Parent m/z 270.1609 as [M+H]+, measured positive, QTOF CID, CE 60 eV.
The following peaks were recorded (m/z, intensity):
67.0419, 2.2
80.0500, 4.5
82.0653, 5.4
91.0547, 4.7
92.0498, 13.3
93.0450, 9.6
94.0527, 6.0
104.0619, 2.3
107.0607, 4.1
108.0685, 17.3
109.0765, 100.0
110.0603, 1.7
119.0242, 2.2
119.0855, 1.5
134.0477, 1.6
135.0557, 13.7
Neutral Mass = 269.1528
Precursor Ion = C16H20N3O+
Fragments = 135.0557 C7H7N2O+; 109.0765 C6H9N2+; 108.0685 C6H8N2+; 94.0527 C5H6N2+; 93.0450 C5H5N2+; 92.0498 C6H6N+; 91.0547 C7H7+; 80.0500 C5H6N+
Formula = C16H19N3O
Rdbe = 9
Smiles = N(C(=O)NCc1ccc(CC)cc1)c1ccncc1C
